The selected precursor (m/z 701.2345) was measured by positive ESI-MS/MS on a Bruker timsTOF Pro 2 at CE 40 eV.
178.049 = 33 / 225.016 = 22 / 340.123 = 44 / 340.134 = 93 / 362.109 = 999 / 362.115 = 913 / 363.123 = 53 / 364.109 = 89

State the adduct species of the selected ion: [2M+Na]+. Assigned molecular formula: C13H20F3N3O2S.
